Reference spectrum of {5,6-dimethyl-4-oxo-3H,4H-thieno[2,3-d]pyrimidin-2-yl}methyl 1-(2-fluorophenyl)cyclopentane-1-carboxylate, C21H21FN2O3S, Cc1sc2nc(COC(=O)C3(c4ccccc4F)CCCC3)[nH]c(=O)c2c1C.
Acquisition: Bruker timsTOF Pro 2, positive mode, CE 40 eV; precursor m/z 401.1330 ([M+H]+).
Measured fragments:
67.0544=3.6
109.0452=100.0
163.0923=92.4
166.0325=13.5
193.0435=30.5
195.0401=2.6
211.0538=2.6
